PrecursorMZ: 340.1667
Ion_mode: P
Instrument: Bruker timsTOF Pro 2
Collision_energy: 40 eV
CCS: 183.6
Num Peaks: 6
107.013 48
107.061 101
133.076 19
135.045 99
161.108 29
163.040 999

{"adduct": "[M+H]+", "precursor_ion": "C19H22N3O3+", "formula": "C19H21N3O3", "groups": "amide; aniline nitrogen; benzene ring; pyridine; piperidine", "smiles": "O=C(NC1CCN(c2ccccn2)CC1)c1ccc2c(c1)OCCO2"}
